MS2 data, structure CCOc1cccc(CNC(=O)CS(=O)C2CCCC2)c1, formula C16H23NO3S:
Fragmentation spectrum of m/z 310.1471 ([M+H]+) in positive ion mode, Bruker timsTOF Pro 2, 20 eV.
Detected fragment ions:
120.012; 4.9 [C3H6NO2S+] | 135.081; 100.0 [C9H11O+] | 167.053; 4.9 | 179.053; 4.6 | 196.079; 4.7 [C10H14NOS+] | 224.074; 8.0 [C11H14NO2S+] | 242.085; 61.7 [C11H16NO3S+] | 310.148; 6.1 [C16H24NO3S+]
Ion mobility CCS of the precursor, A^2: 172.5
